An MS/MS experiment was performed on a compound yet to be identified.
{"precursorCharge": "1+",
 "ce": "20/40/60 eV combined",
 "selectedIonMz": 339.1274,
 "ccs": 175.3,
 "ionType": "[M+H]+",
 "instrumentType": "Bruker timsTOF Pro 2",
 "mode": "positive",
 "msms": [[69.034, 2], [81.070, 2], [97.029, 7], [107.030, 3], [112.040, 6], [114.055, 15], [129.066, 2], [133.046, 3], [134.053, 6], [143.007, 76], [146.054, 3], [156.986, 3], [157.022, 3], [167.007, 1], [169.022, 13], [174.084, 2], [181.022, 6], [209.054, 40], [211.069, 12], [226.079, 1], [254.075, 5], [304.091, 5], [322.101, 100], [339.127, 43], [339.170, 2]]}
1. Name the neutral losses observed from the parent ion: H3N (ammonia) to 322.101
2. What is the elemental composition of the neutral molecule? C17H20ClFN2O2
3. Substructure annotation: amide; benzene ring; aryl fluoride; aryl chloride
4. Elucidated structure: C(=O)(NCC1(c2cccc(Cl)c2F)CCCC1)C1(C(N)=O)CC1
